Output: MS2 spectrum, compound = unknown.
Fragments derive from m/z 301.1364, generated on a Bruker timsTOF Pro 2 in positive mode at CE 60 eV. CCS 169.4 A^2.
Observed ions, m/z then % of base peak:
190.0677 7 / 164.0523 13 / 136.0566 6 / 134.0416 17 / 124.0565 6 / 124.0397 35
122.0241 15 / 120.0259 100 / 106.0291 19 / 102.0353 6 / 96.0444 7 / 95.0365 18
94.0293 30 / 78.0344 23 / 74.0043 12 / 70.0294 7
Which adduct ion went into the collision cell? [M+H]+
Which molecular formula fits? C14H18F2N2O3
SMILES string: CC(C)Oc1ccc(C(=O)N2CCOCC(F)(F)C2)cn1
Name: 6,6-difluoro-4-[6-(propan-2-yloxy)pyridine-3-carbonyl]-1,4-oxazepane
